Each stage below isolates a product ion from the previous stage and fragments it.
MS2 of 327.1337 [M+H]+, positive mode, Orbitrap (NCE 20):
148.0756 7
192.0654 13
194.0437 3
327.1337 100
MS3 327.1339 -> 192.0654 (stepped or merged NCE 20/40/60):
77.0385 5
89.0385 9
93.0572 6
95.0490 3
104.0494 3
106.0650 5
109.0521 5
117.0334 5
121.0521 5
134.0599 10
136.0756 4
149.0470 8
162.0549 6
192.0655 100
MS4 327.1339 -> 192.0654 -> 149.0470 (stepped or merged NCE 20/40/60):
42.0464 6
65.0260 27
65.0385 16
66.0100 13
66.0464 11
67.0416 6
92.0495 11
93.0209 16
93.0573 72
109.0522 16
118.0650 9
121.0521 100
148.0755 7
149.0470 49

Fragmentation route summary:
C18H19N2O4+ -(C8H9NO)-> C10H10NO3+ -(C2H3O)-> C8H7NO2+
formula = C18H18N2O4
smiles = c1(NC(=O)c2c(OC)cc(=O)n3c2CCC3)ccc(C(C)=O)cc1
